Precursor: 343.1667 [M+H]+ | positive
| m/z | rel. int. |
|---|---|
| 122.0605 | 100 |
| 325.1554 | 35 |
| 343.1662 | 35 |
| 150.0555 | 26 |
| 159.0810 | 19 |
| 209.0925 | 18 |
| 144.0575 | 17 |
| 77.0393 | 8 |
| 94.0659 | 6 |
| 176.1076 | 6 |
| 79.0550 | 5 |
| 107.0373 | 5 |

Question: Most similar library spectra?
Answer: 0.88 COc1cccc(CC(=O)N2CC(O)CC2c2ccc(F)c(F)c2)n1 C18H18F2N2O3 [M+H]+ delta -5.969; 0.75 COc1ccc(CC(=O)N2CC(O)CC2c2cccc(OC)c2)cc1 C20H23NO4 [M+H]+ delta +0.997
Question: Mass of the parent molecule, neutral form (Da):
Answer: 342.1580
Question: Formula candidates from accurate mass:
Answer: C19H22N2O4 (+4.3 ppm), C19H23ClN4 (-5.0 ppm), C18H25F2O2P (+9.9 ppm); 56 CHNOPSFCl formulas within 10 ppm
Question: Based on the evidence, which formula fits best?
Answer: C19H22N2O4
Question: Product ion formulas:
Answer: 325.1554 C19H21N2O3+, 209.0925 C10H13N2O3+, 159.0810 C11H11O+, 150.0555 C8H8NO2+, 144.0575 C10H8O+, 122.0605 C7H8NO+, 94.0659 C6H8N+, 77.0393 C6H5+
Question: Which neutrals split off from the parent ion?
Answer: H2O (water) to 325.1554
Question: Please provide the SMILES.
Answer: COc1cccc(C2CC(O)CN2C(=O)Cc2cccc(OC)n2)c1
Question: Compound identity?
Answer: 1-[4-hydroxy-2-(3-methoxyphenyl)pyrrolidin-1-yl]-2-(6-methoxypyridin-2-yl)ethan-1-one
Question: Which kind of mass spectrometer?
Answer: Bruker timsTOF Pro 2
Question: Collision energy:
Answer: 20/40/60 eV combined
